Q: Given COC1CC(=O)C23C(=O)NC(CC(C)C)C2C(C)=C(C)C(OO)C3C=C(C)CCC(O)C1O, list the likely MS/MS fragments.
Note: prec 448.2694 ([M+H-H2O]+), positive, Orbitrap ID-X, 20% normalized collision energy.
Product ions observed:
86.0964 | 0.23; 267.1377 | 0.24; 370.2387 | 0.25; 380.2220 | 0.61; 398.2329 | 1.00; 416.2436 | 0.25; 430.2588 | 0.53; 448.2696 | 0.47
